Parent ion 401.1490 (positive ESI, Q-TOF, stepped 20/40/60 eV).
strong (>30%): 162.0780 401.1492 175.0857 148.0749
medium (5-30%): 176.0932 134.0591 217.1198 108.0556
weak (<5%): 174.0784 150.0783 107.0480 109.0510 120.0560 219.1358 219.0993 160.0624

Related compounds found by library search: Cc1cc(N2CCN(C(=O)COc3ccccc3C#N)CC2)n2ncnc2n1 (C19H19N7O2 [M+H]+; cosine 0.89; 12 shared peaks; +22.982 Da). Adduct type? [M+H]+. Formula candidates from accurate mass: C19H21ClN6O2 (+0.7 ppm), C17H28F3O3PS (-7.9 ppm), C15H24F4N4S2 (+9.7 ppm); 148 CHNOPSFCl formulas within 10 ppm. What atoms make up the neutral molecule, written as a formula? C19H21ClN6O2. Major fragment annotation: 217.1198 C10H13N6+; 176.0932 C8H10N5+; 162.0780 C7H8N5+; 150.0783 C6H8N5+; 148.0749 C9H10NO+; 134.0591 C8H8NO+; 107.0480 C7H7O+. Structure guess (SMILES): Cc1cc(N2CCN(C(=O)COc3ccc(Cl)cc3C)CC2)n2ncnc2n1.
